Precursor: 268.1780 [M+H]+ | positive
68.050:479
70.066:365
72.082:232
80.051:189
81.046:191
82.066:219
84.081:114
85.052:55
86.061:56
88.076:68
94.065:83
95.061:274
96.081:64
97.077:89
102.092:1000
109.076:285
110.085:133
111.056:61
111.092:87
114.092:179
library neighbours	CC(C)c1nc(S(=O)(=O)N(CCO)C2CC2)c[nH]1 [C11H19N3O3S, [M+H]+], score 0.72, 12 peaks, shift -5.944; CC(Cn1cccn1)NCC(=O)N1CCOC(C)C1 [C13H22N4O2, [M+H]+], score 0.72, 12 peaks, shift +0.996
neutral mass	267.1695
candidate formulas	C9H22FN5O3 (+0.2 ppm), C12H21N5O2 (+4.5 ppm), C7H22ClN9 (+7.7 ppm); 8 CHNOPSFCl formulas within 10 ppm
formula	C12H21N5O2
precursor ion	C12H22N5O2+
smiles	COCCN1CCCN(Cc2cn(C)nn2)CC1=O
name	1-(2-methoxyethyl)-4-[(1-methyl-1H-1,2,3-triazol-4-yl)methyl]-1,4-diazepan-2-one
instrument	Bruker timsTOF Pro 2
collision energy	60 eV
